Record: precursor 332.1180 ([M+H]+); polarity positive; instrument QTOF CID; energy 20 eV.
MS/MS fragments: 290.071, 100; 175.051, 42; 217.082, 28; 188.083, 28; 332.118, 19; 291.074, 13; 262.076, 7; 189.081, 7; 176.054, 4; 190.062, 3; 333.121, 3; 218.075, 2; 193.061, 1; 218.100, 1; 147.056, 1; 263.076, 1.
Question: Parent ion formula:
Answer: C15H18N5O2S+
Question: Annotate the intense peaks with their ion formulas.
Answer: 290.071 C12H12N5O2S+, 188.083 C10H10N3O+, 175.051 C9H7N2O2+
Question: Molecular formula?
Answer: C15H17N5O2S
Question: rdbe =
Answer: 10
Question: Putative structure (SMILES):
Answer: CCCc1noc2nc(CC)cc(C(=O)N(C)c3nncs3)c12
